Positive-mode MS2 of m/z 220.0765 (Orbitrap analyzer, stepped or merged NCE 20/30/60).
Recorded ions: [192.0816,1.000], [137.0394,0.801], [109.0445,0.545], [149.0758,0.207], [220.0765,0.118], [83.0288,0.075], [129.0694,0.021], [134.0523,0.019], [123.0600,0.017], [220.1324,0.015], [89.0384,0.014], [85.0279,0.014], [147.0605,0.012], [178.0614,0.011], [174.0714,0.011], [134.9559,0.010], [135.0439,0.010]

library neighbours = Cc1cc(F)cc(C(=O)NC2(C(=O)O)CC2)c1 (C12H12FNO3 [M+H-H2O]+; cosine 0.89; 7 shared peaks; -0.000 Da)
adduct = [M+H-H2O]+
candidate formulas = C12H12FNO3 (-1.4 ppm), C7H13ClFN5O (+2.2 ppm), C6H13FN5O2P (+2.9 ppm), C15H11NO2 (+3.4 ppm), C7H12F5NO2 (+4.1 ppm); 8 CHNOPSFCl formulas within 5 ppm
formula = C12H12FNO3
precursor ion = C12H11FNO2+
fragments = 192.0816 C11H11FNO+; 137.0394 C8H6FO+; 109.0445 C7H6F+
neutral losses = CO (carbon monoxide) to 192.0816
smiles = Cc1ccc(F)c(C(=O)NC2(C(=O)O)CC2)c1
